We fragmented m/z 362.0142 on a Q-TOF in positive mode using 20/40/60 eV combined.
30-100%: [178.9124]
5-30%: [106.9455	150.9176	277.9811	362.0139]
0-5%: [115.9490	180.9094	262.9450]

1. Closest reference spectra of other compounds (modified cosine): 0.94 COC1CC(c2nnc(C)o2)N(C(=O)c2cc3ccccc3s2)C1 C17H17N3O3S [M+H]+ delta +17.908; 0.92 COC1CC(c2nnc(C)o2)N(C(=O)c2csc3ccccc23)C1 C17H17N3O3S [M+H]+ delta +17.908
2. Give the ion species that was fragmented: [M+H]+
3. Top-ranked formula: C13H13Cl2N3O3S
4. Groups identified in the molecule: amide; methoxy; pyrrolidine; thiophene; aryl chloride
5. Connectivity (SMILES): COC1CC(c2nnc(C)o2)N(C(=O)c2cc(Cl)sc2Cl)C1
